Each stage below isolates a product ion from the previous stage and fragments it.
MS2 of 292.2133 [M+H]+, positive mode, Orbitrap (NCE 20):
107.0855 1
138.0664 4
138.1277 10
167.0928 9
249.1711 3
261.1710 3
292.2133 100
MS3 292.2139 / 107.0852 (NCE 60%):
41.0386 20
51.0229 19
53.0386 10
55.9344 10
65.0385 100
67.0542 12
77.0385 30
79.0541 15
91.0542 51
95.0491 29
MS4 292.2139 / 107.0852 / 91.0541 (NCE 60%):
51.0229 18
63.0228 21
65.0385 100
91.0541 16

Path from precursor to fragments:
C15H26N5O+, minus C7H15N5O gives C8H11+, minus CH4 gives C7H7+
{"formula": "C15H25N5O", "name": "8-(2-ethyl-5-methyl-2H-1,2,3-triazole-4-carbonyl)-1-methyl-1,8-diazaspiro[4.5]decane", "smiles": "CCn1nc(C)c(C(=O)N2CCC3(CCCN3C)CC2)n1"}
